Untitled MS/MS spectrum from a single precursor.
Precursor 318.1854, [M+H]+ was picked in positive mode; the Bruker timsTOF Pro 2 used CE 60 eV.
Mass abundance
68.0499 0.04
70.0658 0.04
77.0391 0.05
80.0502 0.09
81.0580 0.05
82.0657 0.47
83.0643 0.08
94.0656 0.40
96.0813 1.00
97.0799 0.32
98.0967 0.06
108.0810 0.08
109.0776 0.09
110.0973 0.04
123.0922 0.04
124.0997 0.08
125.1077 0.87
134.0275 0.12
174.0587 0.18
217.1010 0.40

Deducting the [M+H]+ adduct from the precursor gives 318.1854 - 1.0073 = 317.1781 Da.
Accurate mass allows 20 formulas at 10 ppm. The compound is C14H27N3O3S (+2.6 ppm, 3 rings plus double bonds).
Assign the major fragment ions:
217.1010 C9H17N2O2S+, loss of C5H11NO
125.1077 C7H13N2+, loss of C7H15NO3S
96.0813 C6H10N+, loss of C8H18N2O3S
94.0656 C6H8N+, loss of C8H20N2O3S
82.0657 C5H8N+, loss of C9H20N2O3S
Here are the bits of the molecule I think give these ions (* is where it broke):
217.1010 *C(C)N1CCC(N2CCCS2(=O)=O)C1
96.0813 *C1CCN(C(*)C)C1
94.0656 *C1CCN(C(*)C)C1
Answer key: 2-[3-(1,1-dioxo-1lambda6,2-thiazolidin-2-yl)pyrrolidin-1-yl]-N,N-diethylpropanamide (C14H27N3O3S); SMILES CCN(CC)C(=O)C(C)N1CCC(N2CCCS2(=O)=O)C1
